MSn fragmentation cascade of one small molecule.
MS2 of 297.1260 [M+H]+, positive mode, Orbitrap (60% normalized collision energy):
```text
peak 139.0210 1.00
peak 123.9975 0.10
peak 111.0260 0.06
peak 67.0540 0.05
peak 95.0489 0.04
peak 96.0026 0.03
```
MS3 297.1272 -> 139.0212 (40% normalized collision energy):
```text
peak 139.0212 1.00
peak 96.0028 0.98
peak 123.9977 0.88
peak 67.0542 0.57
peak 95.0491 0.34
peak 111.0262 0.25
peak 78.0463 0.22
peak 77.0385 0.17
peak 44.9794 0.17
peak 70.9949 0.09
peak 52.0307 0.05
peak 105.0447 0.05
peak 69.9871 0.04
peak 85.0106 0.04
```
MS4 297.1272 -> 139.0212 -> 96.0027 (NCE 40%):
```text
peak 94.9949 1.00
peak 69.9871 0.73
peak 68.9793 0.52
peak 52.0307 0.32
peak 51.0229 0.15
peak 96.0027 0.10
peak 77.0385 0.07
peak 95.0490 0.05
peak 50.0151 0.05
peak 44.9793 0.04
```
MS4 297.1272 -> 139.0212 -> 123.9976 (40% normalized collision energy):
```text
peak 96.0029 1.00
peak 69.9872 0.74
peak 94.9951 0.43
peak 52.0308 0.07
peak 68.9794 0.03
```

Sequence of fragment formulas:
C14H21N2O3S+ -(C7H14N2O2)-> C7H7OS+ -(C2H3O)-> C5H4S+
C14H21N2O3S+ -(C7H14N2O2)-> C7H7OS+ -(CH3)-> C6H4OS+
Give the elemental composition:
C14H20N2O3S
Report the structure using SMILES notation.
CCc1ccc(C(=O)N2CCCN(CC(=O)O)CC2)s1
